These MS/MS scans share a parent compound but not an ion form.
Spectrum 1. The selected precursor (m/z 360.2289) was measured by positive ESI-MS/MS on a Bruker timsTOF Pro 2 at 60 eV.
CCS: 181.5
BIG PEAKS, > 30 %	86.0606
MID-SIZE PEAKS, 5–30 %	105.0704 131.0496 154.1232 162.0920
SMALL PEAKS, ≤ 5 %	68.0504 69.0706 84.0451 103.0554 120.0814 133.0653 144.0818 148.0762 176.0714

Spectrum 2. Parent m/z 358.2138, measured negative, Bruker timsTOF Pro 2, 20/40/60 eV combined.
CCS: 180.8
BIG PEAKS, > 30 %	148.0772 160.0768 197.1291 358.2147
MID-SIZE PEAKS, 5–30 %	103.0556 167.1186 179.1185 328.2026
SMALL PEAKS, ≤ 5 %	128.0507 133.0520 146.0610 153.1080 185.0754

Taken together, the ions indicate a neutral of 359.2216 from 360.2289 as [M+H]+; 359.2211 from 358.2138 as [M-H]-.
1. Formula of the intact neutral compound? C20H29N3O3
2. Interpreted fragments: from the [M+H]+ precursor, 162.0920 C10H12NO+, 154.1232 C9H16NO+, 131.0496 C9H7O+, 105.0704 C8H9+, 86.0606 C4H8NO+
3. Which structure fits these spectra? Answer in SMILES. CNC(=O)c1cccc(CCNC(=O)C2COCCN2C2CCCC2)c1
